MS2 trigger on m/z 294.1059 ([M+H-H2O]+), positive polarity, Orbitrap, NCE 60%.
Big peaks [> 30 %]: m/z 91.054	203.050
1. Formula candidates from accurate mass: C17H17N3OS (-0.1 ppm), C9H21N5O3S2 (+2.0 ppm), C14H15F2N3O3 (+3.3 ppm), C12H17F4N3S (+4.0 ppm); 18 CHNOPSFCl formulas within 5 ppm
2. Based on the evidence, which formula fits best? C17H17N3OS
3. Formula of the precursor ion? C17H16N3S+
4. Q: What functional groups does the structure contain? amide; benzene ring; thiophene; pyrazole
5. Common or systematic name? N-[2-METHYL-5-(1H-PYRAZOL-5-YL)THIOPHEN-3-YL]-3-PHENYLPROPANAMIDE
6. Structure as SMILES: Cc1sc(-c2ccn[nH]2)cc1NC(=O)CCc1ccccc1
